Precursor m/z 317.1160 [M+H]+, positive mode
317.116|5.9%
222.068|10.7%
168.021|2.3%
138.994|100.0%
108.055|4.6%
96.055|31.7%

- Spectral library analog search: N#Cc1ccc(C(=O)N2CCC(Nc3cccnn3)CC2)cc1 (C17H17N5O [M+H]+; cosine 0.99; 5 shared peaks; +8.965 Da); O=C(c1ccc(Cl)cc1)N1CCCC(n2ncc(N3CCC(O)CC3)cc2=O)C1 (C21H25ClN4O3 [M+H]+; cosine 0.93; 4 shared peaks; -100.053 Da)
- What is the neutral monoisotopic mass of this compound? 316.1091
- Neutral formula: C16H17ClN4O
- Exercise: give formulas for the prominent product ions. 222.068 C12H13ClNO+; 138.994 C7H4ClO+; 108.055 C5H6N3+; 96.055 C4H6N3+
- Compound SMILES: O=C(c1ccccc1Cl)N1CCC(Nc2ccncn2)CC1
- Which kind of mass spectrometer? Orbitrap ID-X
- Collision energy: NCE 45%
